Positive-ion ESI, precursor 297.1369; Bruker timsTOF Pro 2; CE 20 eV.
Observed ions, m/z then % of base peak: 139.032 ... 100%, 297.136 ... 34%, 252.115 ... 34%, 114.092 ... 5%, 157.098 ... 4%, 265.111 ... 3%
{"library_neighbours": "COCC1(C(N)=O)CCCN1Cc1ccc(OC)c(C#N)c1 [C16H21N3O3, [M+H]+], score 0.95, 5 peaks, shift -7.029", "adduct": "[M+H]+", "neutral_mass": "296.1292", "candidate_formulas": "C8H21ClN8S (-0.7 ppm), C15H21ClN2O2 (+1.6 ppm), C13H17F5N2 (-5.3 ppm); 31 CHNOPSFCl formulas within 10 ppm", "formula": "C15H21ClN2O2", "fragments": "252.115 C14H19ClNO+; 139.032 C8H8Cl+; 114.092 C6H12NO+", "smiles": "COCC1(C(N)=O)CCCN1Cc1ccc(Cl)cc1C"}
